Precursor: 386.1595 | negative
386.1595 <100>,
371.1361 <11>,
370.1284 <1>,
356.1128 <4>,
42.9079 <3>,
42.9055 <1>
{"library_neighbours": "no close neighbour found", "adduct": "[M-H]-", "formula": "C21H25NO6", "fragments": "371.1361 C20H21NO6-; 356.1128 C19H18NO6-", "groups": "ester; amide; methoxy; benzene ring", "smiles": "COc1cc(C(=O)Nc2ccc(C(=O)OCC(C)C)cc2)cc(OC)c1OC", "name": "Isobutyl 4-(3,4,5-trimethoxybenzamido)benzoate", "instrument": "Orbitrap ID-X", "collision_energy": "NCE 20"}
